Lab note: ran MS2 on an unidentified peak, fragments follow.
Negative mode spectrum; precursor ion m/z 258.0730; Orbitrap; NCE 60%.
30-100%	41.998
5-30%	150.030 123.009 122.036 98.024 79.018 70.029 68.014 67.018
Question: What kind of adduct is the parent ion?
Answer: [M-H]-
Question: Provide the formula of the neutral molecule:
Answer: C9H13N3O6
Question: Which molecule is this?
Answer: Pyrazofurin
Question: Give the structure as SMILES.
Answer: NC(=O)c1n[nH]c(C2OC(CO)C(O)C2O)c1O
